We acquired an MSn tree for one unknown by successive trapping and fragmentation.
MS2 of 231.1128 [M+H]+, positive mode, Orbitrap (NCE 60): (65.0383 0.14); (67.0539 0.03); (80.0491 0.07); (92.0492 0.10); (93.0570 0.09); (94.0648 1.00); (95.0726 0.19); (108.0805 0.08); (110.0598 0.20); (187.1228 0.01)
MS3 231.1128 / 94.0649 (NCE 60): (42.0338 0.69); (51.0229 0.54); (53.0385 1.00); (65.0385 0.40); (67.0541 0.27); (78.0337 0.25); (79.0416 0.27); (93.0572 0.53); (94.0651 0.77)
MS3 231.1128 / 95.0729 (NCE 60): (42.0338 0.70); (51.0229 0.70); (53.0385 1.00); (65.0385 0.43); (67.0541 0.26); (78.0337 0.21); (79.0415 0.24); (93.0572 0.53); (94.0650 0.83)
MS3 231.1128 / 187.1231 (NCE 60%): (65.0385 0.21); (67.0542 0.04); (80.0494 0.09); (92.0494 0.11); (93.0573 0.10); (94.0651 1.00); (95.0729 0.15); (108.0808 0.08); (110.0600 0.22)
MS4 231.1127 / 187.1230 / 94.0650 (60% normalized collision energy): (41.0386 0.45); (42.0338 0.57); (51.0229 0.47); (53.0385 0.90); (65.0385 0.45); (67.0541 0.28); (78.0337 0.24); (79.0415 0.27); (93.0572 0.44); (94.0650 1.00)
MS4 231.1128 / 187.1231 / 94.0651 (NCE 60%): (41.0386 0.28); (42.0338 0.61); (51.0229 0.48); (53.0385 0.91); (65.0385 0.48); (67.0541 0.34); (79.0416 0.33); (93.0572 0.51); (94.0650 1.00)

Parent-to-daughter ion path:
C13H15N2O2+, minus C7H7NO2 gives C6H8N+
C13H15N2O2+, minus C7H6NO2 gives C6H9N+
C13H15N2O2+, minus CO2 gives C12H15N2+, minus C6H7N gives C6H8N+
C13H15N2O2+, minus CO2 gives C12H15N2+, minus C6H7N gives C6H8N+
Question: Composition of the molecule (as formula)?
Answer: C13H14N2O2
Question: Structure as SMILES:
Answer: Cc1cc(C(=O)O)c(C)n1Cc1ccccn1
